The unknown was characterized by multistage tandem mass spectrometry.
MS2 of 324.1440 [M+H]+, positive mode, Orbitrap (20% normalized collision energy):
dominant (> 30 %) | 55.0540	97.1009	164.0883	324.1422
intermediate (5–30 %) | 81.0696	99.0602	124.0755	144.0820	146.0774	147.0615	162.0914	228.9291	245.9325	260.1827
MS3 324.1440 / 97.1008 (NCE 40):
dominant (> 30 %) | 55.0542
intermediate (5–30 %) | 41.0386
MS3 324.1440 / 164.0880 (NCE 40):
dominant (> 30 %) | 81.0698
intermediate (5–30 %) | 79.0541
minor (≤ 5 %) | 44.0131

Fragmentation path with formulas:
C14H24F2NO3S+, minus C7H11F2NO3S gives C7H13+
C14H24F2NO3S+, minus C7H12O2S gives C7H12F2NO+
Q: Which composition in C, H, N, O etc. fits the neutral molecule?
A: C14H23F2NO3S
Q: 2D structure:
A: O=C(NS(=O)(=O)CC1CCCCC1)C1CCCC1C(F)F
